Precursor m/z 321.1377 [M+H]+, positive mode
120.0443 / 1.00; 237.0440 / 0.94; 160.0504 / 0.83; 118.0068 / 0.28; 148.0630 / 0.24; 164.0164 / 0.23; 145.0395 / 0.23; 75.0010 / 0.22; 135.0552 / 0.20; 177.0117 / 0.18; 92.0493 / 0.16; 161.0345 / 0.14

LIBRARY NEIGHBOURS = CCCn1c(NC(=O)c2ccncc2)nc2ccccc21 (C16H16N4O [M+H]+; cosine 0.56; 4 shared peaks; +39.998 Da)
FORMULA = C15H20N4O2S
GROUPS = aniline nitrogen; thioether; benzene ring
SMILES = S(CCC)c1n[nH]c(=O)nc1Nc1ccccc1OC(C)C
NAME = 5-(2-isopropoxyanilino)-6-(propylsulfanyl)-1,2,4-triazin-3(2H)-one
INSTRUMENT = Orbitrap ID-X
COLLISION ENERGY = NCE 60
